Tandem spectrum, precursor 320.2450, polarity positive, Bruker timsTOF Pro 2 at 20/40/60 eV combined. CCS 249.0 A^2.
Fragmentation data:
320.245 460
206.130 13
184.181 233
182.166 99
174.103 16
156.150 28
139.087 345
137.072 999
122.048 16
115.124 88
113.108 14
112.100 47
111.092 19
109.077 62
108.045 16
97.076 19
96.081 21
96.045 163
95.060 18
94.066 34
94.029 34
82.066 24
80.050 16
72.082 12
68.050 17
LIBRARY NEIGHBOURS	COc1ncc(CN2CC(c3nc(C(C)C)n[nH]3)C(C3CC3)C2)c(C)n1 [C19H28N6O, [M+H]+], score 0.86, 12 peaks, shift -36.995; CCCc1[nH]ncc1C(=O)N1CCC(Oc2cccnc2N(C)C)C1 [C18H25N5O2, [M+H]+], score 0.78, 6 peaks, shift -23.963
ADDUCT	[M+H]+
FORMULA	C17H29N5O
FRAGMENTS	184.181 C10H22N3+; 182.166 C10H20N3+; 139.087 C7H11N2O+; 137.072 C7H9N2O+; 115.124 C6H15N2+; 112.100 C6H12N2+; 109.077 C6H9N2+; 94.066 C6H8N+
GROUPS	methoxy, tertiary amine, piperazine, pyrrolidine, pyrimidine
SMILES	n1cc(CN2CCC(N3CCN(CC)CC3)C2)c(C)nc1OC
